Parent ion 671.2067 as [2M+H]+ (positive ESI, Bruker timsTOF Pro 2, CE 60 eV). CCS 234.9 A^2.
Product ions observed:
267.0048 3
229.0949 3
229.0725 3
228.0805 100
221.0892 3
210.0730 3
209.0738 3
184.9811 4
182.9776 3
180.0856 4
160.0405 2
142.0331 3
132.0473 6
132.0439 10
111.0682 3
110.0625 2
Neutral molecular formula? C17H18FNO3S
Molecular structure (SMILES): CC(C)S(=O)(=O)Cc1cccc(NC(=O)c2cccc(F)c2)c1
